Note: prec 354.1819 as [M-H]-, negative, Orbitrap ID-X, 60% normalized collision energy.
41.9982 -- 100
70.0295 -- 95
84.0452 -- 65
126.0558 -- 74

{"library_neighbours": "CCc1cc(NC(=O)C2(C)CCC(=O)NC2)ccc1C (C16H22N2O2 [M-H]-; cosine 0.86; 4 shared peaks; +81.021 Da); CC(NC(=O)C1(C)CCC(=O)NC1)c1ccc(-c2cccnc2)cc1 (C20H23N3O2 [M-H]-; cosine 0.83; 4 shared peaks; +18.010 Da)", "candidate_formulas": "C12H29N5O5S (+0.7 ppm), C20H25N3O3 (-1.2 ppm), C14H26N7O2P (+1.7 ppm), C13H22FN9O2 (+3.2 ppm), C20H28ClF2N (+3.8 ppm); 20 CHNOPSFCl formulas within 5 ppm", "formula": "C20H25N3O3", "fragments": "126.0558 C6H8NO2-; 70.0295 C3H4NO-; 41.9982 CNO-", "diagnostic_ions": "41.9982 = cyanate", "groups": "amide, lactam, benzene ring", "smiles": "CC1(C(=O)NC2CC(=O)N(C3CC3c3ccccc3)C2)CCC(=O)NC1"}
